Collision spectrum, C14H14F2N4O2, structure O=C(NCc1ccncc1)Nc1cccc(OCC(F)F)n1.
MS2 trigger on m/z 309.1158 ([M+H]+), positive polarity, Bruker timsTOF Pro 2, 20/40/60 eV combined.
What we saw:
93.045 8
93.058 35
109.077 10
110.048 11
135.056 100
175.068 46
309.116 24
Ion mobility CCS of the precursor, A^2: 171.3
